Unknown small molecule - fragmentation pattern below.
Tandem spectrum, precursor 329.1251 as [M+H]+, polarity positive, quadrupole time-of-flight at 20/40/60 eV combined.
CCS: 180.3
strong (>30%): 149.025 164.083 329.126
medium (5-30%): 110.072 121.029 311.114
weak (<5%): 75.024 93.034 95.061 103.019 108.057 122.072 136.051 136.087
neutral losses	H2O (water) to 311.114
formula	C16H16N4O4
smiles	c1nn(C)cc1N1CCC(NC(=O)c2ccc(C(=O)O)cc2)C1=O
name	4-{[1-(1-methyl-1H-pyrazol-4-yl)-2-oxopyrrolidin-3-yl]carbamoyl}benzoic acid
